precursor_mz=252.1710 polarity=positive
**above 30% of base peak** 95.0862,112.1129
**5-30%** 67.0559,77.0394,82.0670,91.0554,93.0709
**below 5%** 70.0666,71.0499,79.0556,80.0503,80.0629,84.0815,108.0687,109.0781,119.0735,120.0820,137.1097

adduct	[M+H]+
neutral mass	251.1634
candidate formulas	C13H21N3O2 (+1.4 ppm), C8H22ClN7 (+4.8 ppm), C11H26NO3P (-5.2 ppm), C12H26ClNO2 (-5.9 ppm); 5 CHNOPSFCl formulas within 10 ppm
formula	C13H21N3O2
smiles	NC1(c2noc(C3CCCO3)n2)CCCCCC1
instrument	Bruker timsTOF Pro 2
collision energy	60 eV
ccs	165.6
